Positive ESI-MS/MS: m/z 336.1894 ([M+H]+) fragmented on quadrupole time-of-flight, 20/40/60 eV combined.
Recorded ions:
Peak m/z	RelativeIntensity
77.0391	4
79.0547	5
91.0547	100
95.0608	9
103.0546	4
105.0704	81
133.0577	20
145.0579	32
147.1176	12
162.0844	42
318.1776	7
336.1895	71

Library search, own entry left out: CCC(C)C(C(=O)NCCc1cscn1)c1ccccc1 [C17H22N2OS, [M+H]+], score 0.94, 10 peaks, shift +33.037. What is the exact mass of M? 335.1809. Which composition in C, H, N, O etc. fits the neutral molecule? C18H23F2N3O. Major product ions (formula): 318.1776 C18H22F2N3+, 162.0844 C6H10F2N3+, 145.0579 C6H7F2N2+, 133.0577 C5H7F2N2+, 95.0608 C5H7N2+, 91.0547 C7H7+, 79.0547 C6H7+, 77.0391 C6H5+. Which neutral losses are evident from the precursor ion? H2O (water) to 318.1776. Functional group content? amide; benzene ring; imidazole. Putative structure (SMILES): c1cnc(CCNC(=O)C(c2ccccc2)C(C)CC)n1C(F)F.
